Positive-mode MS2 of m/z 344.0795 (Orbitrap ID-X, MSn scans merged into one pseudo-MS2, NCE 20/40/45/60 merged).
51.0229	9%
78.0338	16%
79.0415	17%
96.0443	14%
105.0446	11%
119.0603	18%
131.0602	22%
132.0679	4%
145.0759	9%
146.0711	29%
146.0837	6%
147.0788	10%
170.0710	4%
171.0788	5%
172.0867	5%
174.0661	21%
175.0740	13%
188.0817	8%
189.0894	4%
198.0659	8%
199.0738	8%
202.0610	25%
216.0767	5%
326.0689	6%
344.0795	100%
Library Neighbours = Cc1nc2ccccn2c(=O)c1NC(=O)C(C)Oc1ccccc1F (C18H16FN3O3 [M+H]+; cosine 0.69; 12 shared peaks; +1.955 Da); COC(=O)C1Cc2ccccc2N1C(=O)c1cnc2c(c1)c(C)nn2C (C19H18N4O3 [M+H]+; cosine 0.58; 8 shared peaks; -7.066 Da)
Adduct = [M+H]+
Formula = C17H14ClN3O3
Groups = amide; benzene ring; pyridine; pyrimidine; aryl chloride
Smiles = Cc1nc2ccccn2c(=O)c1NC(=O)COc1ccc(Cl)cc1
